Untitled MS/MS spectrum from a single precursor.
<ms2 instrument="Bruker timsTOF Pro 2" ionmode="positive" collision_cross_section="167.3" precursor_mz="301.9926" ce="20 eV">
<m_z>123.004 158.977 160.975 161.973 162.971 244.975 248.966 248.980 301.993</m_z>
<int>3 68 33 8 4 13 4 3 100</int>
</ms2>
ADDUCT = [M+H]+
FORMULA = C11H9Cl2N3OS
SMILES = CN(Cc1ccc(Cl)c(Cl)c1)C(=O)c1cnns1
NAME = N-[(3,4-dichlorophenyl)methyl]-N-methyl-1,2,3-thiadiazole-5-carboxamide
